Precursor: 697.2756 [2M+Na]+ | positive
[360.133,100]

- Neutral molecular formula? C19H19N3O3
- Instrument: Bruker timsTOF Pro 2
- Which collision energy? 40 eV
- Collision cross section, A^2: 259.4
